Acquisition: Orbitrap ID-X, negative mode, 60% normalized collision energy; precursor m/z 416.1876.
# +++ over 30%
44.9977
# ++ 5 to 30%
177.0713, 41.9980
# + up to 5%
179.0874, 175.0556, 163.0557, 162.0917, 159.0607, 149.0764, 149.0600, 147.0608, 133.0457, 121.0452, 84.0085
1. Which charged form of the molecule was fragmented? [M+HCOO]-
2. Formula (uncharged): C22H26FNO3
3. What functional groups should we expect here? amide, alcohol, benzene ring, aryl fluoride
4. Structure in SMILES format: C(NC(=O)C1(c2ccc(F)cc2)CCOCC1)C(O)c1cc(C)cc(C)c1
